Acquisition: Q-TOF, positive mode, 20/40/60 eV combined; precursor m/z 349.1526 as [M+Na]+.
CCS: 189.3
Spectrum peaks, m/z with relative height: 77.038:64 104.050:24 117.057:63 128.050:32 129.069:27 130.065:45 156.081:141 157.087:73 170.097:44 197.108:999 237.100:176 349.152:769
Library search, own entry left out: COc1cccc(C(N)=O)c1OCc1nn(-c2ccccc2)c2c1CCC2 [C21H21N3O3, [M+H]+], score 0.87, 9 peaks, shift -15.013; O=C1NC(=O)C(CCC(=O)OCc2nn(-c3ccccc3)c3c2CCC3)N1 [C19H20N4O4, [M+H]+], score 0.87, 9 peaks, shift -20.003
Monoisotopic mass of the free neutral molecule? 326.1630
Possible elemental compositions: C19H22N2O3 (+1.0 ppm), C16H23FN2O4 (-2.5 ppm), C18H27ClO3 (-4.6 ppm), C14H28FO5P (-7.5 ppm), C12H27N2O6P (+8.3 ppm); 41 CHNOPSFCl formulas within 10 ppm
Assigned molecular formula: C19H22N2O3
Which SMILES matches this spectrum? c1(-n2nc(COC(=O)C3(O)CCCC3)c3c2CCC3)ccccc1
Name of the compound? {1-phenyl-1H,4H,5H,6H-cyclopenta[c]pyrazol-3-yl}methyl 1-hydroxycyclopentane-1-carboxylate
